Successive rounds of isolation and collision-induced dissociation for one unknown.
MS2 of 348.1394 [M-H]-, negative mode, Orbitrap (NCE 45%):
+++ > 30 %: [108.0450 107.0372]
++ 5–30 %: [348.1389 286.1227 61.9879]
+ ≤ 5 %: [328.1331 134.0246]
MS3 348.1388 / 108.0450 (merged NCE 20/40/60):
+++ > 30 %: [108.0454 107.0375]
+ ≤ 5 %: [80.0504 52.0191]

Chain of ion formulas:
C22H19FNO2-, minus C16H13FO gives C6H6NO-
FORMULA: C22H20FNO2
NAME: CMPD1
SMILES: O=C(CCCc1ccc(-c2ccccc2F)cc1)Nc1ccc(O)cc1
